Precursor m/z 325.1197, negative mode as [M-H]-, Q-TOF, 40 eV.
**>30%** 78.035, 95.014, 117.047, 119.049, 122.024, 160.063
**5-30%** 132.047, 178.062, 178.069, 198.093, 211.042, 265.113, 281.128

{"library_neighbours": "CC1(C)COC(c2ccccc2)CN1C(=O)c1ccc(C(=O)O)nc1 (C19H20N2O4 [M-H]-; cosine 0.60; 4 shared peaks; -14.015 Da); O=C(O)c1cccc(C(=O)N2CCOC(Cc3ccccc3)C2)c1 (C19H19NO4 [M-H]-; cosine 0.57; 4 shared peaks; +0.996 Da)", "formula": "C18H18N2O4", "fragments": "122.024 C6H4NO2-, 117.047 C7H5N2-, 78.035 C5H4N-", "smiles": "CC1CN(C(=O)c2ccc(C(=O)O)nc2)C(c2ccccc2)CO1"}
